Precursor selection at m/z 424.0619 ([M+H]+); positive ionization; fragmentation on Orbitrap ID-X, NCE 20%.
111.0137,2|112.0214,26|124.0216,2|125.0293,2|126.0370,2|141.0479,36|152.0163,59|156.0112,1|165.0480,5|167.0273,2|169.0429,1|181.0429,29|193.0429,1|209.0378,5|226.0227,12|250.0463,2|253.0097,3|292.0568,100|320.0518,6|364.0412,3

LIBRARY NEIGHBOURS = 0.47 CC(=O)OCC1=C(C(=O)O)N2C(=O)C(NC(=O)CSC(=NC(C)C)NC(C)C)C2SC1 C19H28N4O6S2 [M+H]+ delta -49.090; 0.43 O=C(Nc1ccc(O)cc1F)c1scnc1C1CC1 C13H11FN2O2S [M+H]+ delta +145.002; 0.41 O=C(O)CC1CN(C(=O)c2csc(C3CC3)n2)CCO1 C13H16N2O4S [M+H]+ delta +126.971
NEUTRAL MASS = 423.0559
CANDIDATE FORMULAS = C10H20ClFN5O6PS (+0.4 ppm), C17H17N3O6S2 (-3.0 ppm), C12H12ClF6N5O3 (+3.2 ppm); 128 CHNOPSFCl formulas within 5 ppm
FORMULA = C17H17N3O6S2
FRAGMENTS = 320.0518 C14H14N3O2S2+; 226.0227 C9H10N2OS2+; 209.0378 C9H9N2O2S+; 181.0429 C8H9N2OS+; 165.0480 C8H9N2S+; 152.0163 C7H6NOS+; 141.0479 C6H9N2S+; 112.0214 C5H6NS+
SMILES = C1(COC(C)=O)=C(C(=O)O)N2C(=O)C(NC(=O)CSc3ccncc3)C2SC1
NAME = cephapirin
